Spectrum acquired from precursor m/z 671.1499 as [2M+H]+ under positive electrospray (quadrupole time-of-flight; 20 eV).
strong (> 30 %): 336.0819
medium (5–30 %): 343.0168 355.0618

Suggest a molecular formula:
C17H15ClFNO3
